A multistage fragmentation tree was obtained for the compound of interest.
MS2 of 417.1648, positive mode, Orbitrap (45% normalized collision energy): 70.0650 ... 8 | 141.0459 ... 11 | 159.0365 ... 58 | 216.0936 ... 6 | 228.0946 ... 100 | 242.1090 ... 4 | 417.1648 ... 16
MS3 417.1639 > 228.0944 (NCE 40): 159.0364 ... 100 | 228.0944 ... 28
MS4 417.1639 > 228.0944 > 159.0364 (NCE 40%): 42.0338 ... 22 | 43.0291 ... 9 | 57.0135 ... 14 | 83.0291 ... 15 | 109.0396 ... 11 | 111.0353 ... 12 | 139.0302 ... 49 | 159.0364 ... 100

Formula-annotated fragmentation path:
C20H20F3N6O+ -(C10H8FN3)-> C10H12F2N3O+ -(C4H7N)-> C6H5F2N2O+
Adduct: [M+H]+
Formula: C20H19F3N6O
Smiles: Cn1cc(C(=O)N2CCN(c3ncnc(-c4ccccc4)c3F)CC2)c(C(F)F)n1
